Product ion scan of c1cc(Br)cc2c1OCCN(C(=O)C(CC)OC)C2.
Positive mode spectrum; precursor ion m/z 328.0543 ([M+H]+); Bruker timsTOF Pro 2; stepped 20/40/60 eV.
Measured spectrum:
**major** 73.0651 [C4H9O+]	144.1024 [C7H14NO2+]	228.0018 [C9H11BrNO+]
**moderate** 112.0758 [C6H10NO+]	133.0650 [C9H9O+]	175.0631 [C10H9NO2+]	328.0549 [C14H19BrNO3+]
